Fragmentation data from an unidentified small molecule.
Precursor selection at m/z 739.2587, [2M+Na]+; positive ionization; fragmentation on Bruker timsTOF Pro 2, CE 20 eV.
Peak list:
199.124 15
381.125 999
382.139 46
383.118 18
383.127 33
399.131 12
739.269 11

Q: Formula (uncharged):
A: C19H22N2O3S
Q: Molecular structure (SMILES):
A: c1cc(S(=O)(=O)NC)ccc1C(=O)N1CC(C(C)C)c2ccccc21
